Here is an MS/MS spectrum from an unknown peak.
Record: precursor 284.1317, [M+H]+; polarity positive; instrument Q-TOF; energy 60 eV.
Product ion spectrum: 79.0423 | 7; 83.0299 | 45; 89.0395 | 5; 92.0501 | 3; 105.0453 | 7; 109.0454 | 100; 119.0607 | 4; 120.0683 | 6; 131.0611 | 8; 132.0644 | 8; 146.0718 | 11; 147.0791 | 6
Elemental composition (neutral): C15H14FN5. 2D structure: Cc1nnnn1-c1cccc(NCc2ccccc2F)c1.
